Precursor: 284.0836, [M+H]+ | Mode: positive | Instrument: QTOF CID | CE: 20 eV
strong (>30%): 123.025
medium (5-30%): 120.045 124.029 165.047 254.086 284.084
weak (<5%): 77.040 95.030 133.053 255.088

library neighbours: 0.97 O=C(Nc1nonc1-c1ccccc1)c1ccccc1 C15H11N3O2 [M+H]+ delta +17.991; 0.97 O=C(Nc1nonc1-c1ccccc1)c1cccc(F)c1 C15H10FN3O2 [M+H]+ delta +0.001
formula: C15H10FN3O2
precursor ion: C15H11FN3O2+
rdbe: 12
smiles: O=C(Nc1nonc1-c1ccccc1)c1ccc(F)cc1
name: 4-fluoro-N-(4-phenyl-1,2,5-oxadiazol-3-yl)benzamide
